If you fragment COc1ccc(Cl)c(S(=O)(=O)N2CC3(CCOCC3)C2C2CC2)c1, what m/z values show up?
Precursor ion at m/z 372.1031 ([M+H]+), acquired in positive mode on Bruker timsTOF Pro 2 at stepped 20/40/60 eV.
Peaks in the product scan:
s [over 30%]: m/z 77.0394; 111.0002; 125.9872; 141.0106; 204.9725; 233.9991
m [5 to 30%]: m/z 79.0549; 151.1123
CCS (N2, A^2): 181.0
